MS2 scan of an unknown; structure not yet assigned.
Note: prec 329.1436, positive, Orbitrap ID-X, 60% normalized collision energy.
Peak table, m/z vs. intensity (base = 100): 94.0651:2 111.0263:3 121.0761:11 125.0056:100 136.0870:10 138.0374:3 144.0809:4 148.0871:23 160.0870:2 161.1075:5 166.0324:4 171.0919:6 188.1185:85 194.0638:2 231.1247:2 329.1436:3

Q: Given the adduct [M+H]+, what is the neutral mass? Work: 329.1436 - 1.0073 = 328.1363 Da.
There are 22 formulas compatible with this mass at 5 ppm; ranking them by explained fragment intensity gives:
C17H20N4OS +1.6 ppm, 100%
C14H21FN4O2S -1.8 ppm, 100%
C14H18F2N4O3 +5.0 ppm, 58%
C12H15F3N8 -2.6 ppm, 57%
Candidate C17H20N4OS preferred (+1.6 ppm, RDBE 10); candidates such as C14H21FN4O2S achieve the same coverage only with more heteroatom kinds.
Going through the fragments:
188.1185 C11H14N3+, loss of C6H7NOS
171.0919 C11H11N2+, loss of C6H10N2OS
166.0324 C8H8NOS+, loss of C9H13N3
161.1075 C10H13N2+, loss of C7H8N2OS
148.0871 C8H10N3+, loss of C9H11NOS
136.0870 C7H10N3+, loss of C10H11NOS
125.0056 C6H5OS+, loss of C11H16N4
121.0761 C7H9N2+, loss of C10H12N2OS
Candidate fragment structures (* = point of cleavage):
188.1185 *C1CCN(c2ncnc3c2CCC3)C1
136.0870 *N(*)c1ncnc2c1CCC2
125.0056 *C(=O)c1ccc(C)s1
121.0761 *c1ncnc2c1CCC2
Here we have N-(1-{5H,6H,7H-CYCLOPENTA[D]PYRIMIDIN-4-YL}PYRROLIDIN-3-YL)-5-METHYLTHIOPHENE-2-CARBOXAMIDE, C17H20N4OS, whose SMILES is C1CCc2ncnc(N3CCC(NC(=O)c4ccc(C)s4)C3)c21.
